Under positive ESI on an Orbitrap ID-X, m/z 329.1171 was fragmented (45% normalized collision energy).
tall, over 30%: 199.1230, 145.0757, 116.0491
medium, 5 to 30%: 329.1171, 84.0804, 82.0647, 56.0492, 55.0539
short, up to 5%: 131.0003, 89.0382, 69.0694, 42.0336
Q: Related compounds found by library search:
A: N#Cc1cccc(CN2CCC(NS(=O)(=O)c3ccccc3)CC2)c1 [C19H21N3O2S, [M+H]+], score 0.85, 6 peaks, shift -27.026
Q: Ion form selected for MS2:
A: [M+H]+
Q: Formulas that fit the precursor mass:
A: C14H18ClFN4O2 (-1.2 ppm), C11H21FN2O6S (-1.9 ppm), C17H17ClN4O (+2.2 ppm), C9H18ClF5N4O (+2.7 ppm), C19H17FO4 (-3.9 ppm); 36 CHNOPSFCl formulas within 5 ppm
Q: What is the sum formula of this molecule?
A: C17H17ClN4O
Q: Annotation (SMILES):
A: N#Cc1cccc(CN2CCC(Oc3ncc(Cl)cn3)CC2)c1
